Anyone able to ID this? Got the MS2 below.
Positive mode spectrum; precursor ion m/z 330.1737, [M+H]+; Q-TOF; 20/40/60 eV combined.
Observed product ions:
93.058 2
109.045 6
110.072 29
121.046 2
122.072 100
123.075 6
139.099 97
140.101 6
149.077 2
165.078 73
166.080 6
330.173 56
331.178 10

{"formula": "C17H20FN5O", "groups": "urea; benzene ring; aryl fluoride", "smiles": "O=C(NCc1nnc2n1CCC2)NCC1(c2cccc(F)c2)CC1"}
